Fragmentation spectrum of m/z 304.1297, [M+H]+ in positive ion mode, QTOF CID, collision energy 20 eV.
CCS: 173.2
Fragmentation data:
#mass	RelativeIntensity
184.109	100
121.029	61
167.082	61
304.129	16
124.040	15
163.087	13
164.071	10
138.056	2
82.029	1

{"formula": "C15H17N3O4", "smiles": "Cc1noc(C)c1C(=O)NCCNC(=O)c1ccccc1O"}
